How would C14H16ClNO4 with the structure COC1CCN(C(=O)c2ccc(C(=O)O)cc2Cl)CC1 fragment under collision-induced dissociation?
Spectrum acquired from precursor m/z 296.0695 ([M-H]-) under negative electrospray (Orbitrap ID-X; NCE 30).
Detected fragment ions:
m=216.1031 i=100 <C13H14NO2->
m=121.0293 i=38 <C7H5O2->
m=220.0537 i=21 <C12H11ClNO->
m=296.0702 i=12 <C14H15ClNO4->
m=80.0502 i=11 <C5H6N->
m=202.0432 i=11 <C12H9ClN->
m=184.0769 i=10 <C12H10NO->
